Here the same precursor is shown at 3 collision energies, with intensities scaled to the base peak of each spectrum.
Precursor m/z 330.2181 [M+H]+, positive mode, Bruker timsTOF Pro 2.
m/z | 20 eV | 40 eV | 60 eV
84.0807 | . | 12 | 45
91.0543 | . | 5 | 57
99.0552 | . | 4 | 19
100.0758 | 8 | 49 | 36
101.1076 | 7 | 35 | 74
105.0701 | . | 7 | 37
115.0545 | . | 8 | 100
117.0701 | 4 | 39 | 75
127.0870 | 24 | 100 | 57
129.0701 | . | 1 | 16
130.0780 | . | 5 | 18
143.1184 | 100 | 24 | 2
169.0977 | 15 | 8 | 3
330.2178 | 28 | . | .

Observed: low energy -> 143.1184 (C7H15N2O+) base peak; high energy -> 115.0545 (C9H7+) base peak.
Write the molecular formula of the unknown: C19H27N3O2
Write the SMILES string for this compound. CC(=O)N1CCCN(C(=O)NCC2(c3ccccc3C)CC2)CC1
